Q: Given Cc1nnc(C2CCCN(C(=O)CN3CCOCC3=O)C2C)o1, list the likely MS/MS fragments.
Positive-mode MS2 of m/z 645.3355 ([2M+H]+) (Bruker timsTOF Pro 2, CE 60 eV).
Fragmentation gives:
86.061 143 C4H8NO+
114.055 916 C5H8NO2+
139.087 222 C7H11N2O+
142.051 789 C6H8NO3+
182.130 999 C9H16N3O+
194.129 37 C10H16N3O+
Collision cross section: 238.7
